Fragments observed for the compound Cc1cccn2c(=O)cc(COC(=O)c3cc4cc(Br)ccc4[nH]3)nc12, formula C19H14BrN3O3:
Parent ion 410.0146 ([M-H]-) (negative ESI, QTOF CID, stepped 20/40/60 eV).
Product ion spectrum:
78.919(42),193.959(19),366.023(100)
